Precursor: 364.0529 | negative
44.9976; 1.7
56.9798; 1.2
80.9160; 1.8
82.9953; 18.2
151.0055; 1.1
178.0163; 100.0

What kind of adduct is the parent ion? [M+HCOO]-
So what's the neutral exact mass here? 319.0546
Molecular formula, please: C15H14ClN3OS
Q: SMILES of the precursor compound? OC(CCNc1ncnc2ccc(Cl)cc12)c1ccsc1
MS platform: Orbitrap ID-X
Which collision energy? 60% (normalized)
